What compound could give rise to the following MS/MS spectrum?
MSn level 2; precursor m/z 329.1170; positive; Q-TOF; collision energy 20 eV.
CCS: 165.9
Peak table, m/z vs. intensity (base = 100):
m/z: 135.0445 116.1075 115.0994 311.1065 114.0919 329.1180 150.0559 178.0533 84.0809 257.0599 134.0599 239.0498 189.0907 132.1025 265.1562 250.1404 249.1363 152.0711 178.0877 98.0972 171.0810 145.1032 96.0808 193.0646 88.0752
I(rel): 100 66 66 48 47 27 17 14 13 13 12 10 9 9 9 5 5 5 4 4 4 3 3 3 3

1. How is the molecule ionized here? [M+H]+
2. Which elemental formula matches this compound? C14H20N2O5S
3. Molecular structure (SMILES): CC1(C)CN(S(=O)(=O)NCc2cccc(C(=O)O)c2)CCO1
4. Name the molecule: 3-({[(2,2-dimethylmorpholin-4-yl)sulfonyl]amino}methyl)benzoic acid
